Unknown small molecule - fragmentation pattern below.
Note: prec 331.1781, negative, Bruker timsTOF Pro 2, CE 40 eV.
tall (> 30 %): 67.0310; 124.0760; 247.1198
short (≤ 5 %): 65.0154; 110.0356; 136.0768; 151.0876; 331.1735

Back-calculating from [M-H]-, 331.1781 + 1.0073 yields a neutral mass of 332.1854 Da.
25 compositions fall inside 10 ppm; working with C17H24N4O3 (+1.6 ppm; RDBE 8).
Main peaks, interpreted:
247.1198 C12H15N4O2-, loss of C5H8O
124.0760 C7H10NO-, loss of C10H13N3O2
110.0356 C4H4N3O-, loss of C13H19NO2
67.0310 C3H3N2-, loss of C14H20N2O3
65.0154 C3HN2-, loss of C14H22N2O3
Substructures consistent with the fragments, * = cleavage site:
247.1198 *n1nccc1C(=O)NC1CCC(=O)NC1C1CC1
124.0760 *CCC(=O)NC(*)C1CC1
110.0356 *NC(=O)c1ccnn1*
67.0310 *c1ccnn1*
Conclusion: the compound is O=C1CCC(NC(=O)c2ccnn2C2CCOCC2)C(C2CC2)N1, formula C17H24N4O3.
WARNING: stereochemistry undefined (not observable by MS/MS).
